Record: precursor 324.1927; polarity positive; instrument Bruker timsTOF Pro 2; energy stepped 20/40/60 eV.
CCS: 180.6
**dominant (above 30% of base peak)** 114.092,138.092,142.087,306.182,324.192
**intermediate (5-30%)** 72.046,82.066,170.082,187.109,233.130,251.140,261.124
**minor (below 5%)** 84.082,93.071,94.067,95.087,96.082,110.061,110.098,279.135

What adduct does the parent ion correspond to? [M+H]+
m/z 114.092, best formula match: C6H12NO+
Neutral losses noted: H2O (water) to 306.182
Which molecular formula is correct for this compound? C16H25N3O4
SMILES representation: CN(C)C(=O)C1CCC(C(=O)NC2CCC(=O)NC23CCC3)O1
